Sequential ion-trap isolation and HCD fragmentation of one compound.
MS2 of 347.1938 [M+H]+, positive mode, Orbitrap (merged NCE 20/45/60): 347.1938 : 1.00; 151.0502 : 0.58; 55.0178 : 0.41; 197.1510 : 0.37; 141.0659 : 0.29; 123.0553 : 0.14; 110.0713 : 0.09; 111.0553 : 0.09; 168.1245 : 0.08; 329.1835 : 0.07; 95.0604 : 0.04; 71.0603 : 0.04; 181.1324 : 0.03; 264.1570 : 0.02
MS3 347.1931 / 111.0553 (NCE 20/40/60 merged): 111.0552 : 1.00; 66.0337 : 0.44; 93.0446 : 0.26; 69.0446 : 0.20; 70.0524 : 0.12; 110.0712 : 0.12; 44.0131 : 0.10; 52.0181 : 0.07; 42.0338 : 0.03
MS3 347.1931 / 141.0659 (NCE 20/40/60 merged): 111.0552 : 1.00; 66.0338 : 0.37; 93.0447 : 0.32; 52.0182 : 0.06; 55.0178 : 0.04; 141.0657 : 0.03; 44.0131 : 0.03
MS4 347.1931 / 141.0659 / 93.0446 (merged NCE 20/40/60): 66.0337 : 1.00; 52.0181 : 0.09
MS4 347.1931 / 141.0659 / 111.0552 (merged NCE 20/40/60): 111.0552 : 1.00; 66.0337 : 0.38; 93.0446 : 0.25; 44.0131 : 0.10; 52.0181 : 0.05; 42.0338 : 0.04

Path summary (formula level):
C15H23N8O2+, minus C10H16N6O gives C5H7N2O+
Molecular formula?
C15H22N8O2
SMILES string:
Cc1cc(=O)n(CC(=O)NCc2nc(N(C)C)nc(N(C)C)n2)cn1
